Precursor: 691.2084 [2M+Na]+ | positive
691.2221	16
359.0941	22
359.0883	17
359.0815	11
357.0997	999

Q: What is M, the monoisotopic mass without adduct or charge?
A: 334.1100
Q: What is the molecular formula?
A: C15H18N4O3S
Q: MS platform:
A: Bruker timsTOF Pro 2
Q: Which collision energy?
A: 20 eV
Q: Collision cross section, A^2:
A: 269.7
